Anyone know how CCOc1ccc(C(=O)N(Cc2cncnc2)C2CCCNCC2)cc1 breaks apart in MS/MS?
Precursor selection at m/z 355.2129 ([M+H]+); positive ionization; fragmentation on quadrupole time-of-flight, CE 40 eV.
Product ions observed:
strong (>30%): 121.0289 [C7H5O2+] 149.0603 [C9H9O2+]
medium (5-30%): 93.0339 [C6H5O+] 98.0968 [C6H12N+]
Collision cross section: 193.3
